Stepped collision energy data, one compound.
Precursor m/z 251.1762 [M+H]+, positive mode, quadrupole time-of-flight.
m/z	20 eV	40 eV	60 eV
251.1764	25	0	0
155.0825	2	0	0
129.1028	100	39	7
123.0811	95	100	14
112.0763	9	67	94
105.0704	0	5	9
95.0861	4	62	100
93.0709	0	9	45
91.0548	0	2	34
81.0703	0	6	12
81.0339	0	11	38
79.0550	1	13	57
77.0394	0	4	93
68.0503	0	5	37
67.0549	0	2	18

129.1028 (C6H13N2O+) rules the low-energy spectrum, and 95.0861 (C7H11+) rules the high-energy one.
Fragments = 129.1028 C6H13N2O+; 123.0811 C8H11O+; 112.0763 C6H10NO+; 95.0861 C7H11+; 93.0709 C7H9+; 91.0548 C7H7+; 81.0703 C6H9+; 81.0339 C5H5O+
Formula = C14H22N2O2
Name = 2-[1-(2-cyclohexylideneacetyl)pyrrolidin-3-yl]acetamide
Smiles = NC(=O)CC1CCN(C(=O)C=C2CCCCC2)C1
